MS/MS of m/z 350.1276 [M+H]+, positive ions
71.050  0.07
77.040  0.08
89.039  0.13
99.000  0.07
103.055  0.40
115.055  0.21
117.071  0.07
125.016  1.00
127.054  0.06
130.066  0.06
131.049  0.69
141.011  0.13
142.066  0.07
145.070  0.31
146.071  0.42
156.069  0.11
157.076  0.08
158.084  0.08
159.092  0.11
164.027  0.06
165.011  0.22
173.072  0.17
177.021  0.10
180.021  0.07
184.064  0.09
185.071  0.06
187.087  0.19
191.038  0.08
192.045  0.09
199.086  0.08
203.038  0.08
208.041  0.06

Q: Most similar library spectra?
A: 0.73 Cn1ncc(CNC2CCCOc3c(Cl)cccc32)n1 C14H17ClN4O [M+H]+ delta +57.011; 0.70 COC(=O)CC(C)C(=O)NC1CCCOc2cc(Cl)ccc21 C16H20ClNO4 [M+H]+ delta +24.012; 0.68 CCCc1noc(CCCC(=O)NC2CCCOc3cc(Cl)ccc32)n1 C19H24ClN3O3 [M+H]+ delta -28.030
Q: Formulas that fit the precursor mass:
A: C14H21ClFN3O4 (-0.4 ppm), C17H20ClN3O3 (+2.9 ppm), C8H25ClN7O2PS (-3.8 ppm); 82 CHNOPSFCl formulas within 10 ppm
Q: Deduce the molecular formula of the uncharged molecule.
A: C17H20ClN3O3
Q: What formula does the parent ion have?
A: C17H21ClN3O3+
Q: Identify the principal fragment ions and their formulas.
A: 187.087 C11H11N2O+; 173.072 C10H9N2O+; 165.011 C9H6ClO+; 146.071 C8H8N3+; 141.011 C7H6ClO+; 131.049 C9H7O+; 125.016 C7H6Cl+; 115.055 C9H7+
Q: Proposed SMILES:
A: c1(C2(c3cc(Cl)ccc3OC)CC2)noc(C2OCCC2CN)n1
Q: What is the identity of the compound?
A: 1-[(2S,3S)-2-{3-[1-(5-chloro-2-methoxyphenyl)cyclopropyl]-1,2,4-oxadiazol-5-yl}oxolan-3-yl]methanamine
Q: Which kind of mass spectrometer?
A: Bruker timsTOF Pro 2
Q: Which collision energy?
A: 60 eV
Q: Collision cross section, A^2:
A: 179.2
